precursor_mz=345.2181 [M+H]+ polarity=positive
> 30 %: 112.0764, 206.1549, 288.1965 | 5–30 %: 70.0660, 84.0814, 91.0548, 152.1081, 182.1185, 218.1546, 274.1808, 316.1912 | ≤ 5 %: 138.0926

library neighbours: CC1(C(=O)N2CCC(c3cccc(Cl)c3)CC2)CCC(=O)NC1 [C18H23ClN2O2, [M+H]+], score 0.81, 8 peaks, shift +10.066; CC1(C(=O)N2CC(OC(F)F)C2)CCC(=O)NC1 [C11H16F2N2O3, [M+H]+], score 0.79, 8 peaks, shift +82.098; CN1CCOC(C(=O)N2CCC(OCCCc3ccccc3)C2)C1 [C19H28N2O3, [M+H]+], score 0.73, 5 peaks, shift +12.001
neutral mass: 344.2100
formula: C20H28N2O3
groups: amide, lactam, benzene ring, pyrrolidine
smiles: CC1(C(=O)N2CCC(OCCCc3ccccc3)C2)CCC(=O)NC1
instrument: Bruker timsTOF Pro 2
collision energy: 40 eV
ccs: 175.1
